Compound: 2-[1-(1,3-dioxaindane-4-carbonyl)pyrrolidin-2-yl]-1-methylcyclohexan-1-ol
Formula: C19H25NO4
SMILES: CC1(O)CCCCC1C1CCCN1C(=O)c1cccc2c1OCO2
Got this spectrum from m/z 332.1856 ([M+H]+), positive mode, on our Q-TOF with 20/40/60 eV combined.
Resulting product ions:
121.029 28 C7H5O2+
149.024 999 C8H5O3+
218.082 240 C12H12NO3+
314.176 395 C19H24NO3+
CCS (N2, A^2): 174.5
